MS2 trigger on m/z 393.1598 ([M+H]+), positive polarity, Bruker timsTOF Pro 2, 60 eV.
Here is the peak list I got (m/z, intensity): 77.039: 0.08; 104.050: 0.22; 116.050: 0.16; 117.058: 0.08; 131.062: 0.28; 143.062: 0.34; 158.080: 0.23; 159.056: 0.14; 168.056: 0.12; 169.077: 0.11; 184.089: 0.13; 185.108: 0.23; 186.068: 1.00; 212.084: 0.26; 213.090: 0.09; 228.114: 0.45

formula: C18H24N4O4S
smiles: COC1CS(=O)(=O)CC1NC(=O)Nc1cnn(-c2ccccc2)c1C(C)C
